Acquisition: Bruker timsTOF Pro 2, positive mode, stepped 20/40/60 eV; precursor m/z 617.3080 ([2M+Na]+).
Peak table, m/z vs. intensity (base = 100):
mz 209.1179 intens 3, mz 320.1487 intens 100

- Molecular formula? C16H19N5O
- Interpreted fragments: 320.1487 C16H19N5NaO+; 209.1179 C13H16NNa+
- Candidate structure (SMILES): n1cn(CC(=O)N2c3ccccc3C3(C)CCCCC23)nn1
